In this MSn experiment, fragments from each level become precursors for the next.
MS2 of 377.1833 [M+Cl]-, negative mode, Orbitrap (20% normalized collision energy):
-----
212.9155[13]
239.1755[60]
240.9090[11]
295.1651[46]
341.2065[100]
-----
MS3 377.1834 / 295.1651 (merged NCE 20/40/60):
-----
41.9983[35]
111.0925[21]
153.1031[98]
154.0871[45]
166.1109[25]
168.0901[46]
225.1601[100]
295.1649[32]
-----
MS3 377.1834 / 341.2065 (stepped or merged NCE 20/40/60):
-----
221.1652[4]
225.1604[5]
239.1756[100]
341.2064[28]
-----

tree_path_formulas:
C17H30ClN2O5-, minus C2H7ClO gives C15H23N2O4-
C17H30ClN2O5-, minus ClH gives C17H29N2O5-
Formula	C17H30N2O5
Smiles	CCOC(=O)C1OC1C(=O)NC(CC(C)C)C(=O)NCCC(C)C
Name	Aloxistatin
